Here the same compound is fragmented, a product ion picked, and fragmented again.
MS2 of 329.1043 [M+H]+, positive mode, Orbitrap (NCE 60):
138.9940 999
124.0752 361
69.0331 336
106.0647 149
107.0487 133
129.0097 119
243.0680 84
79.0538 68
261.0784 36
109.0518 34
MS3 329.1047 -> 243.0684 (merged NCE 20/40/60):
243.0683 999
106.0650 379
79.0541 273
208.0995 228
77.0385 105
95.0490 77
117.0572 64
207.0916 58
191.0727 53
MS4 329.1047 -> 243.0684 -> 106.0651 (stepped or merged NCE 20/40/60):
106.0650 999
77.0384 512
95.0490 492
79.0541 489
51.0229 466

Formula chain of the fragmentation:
C18H18ClN2O2+ -(C4H6O2)-> C14H12ClN2+ -(C7H4ClN)-> C7H8N+
So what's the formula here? C18H17ClN2O2. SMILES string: N(C(=O)c1cccc(Cl)c1)c1cccc(NC(=O)C2CC2)c1C.
